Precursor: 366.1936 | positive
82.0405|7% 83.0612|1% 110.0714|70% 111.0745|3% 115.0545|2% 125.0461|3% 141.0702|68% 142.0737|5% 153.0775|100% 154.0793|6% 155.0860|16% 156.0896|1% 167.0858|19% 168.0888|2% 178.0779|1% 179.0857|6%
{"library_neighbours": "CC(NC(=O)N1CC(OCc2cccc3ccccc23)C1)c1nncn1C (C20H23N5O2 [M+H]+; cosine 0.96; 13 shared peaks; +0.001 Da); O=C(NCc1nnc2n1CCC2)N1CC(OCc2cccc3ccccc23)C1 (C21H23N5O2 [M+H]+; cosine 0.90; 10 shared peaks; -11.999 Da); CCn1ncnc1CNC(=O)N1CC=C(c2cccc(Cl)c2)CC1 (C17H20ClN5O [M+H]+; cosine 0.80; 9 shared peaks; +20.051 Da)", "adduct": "[M+H]+", "neutral_mass": "365.1852", "formula": "C20H23N5O2", "fragments": "153.0775 C6H9N4O+; 141.0702 C11H9+; 110.0714 C5H8N3+", "smiles": "CCn1cnnc1CNC(=O)N1CC(OCc2cccc3ccccc23)C1", "instrument": "Bruker timsTOF Pro 2", "collision_energy": "40 eV", "ccs": "190.7"}
